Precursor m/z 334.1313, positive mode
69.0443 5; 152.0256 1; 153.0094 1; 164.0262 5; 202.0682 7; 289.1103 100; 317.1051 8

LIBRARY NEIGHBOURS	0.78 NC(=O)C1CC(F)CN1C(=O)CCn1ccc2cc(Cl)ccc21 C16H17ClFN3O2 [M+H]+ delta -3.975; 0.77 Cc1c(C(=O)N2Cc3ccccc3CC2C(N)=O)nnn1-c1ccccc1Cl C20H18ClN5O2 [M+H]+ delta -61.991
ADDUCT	[M+H]+
FORMULA	C17H20ClN3O2
FRAGMENTS	317.1051 C17H18ClN2O2+; 289.1103 C16H18ClN2O+; 164.0262 C9H7ClN+; 69.0443 C3H5N2+
NEUTRAL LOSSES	H3N (ammonia) to 317.1051; CH3NO (formamide (or NH3 + CO)) to 289.1103
NAME	1-[2-(6-chloro-1H-indol-1-yl)acetamido]cyclohexane-1-carboxamide
SMILES	NC(=O)C1(NC(=O)Cn2ccc3ccc(Cl)cc32)CCCCC1
INSTRUMENT	Orbitrap ID-X
COLLISION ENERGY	NCE 15
